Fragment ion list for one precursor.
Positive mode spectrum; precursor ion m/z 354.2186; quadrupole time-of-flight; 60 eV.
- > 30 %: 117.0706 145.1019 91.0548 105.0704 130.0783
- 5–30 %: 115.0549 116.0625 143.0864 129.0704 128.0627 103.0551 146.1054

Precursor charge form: [M+H]+
What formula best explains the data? C21H27N3O2
Deduced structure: CC1(C)CC(NCC2CCOC2c2nc(C3CC3)no2)c2ccccc21
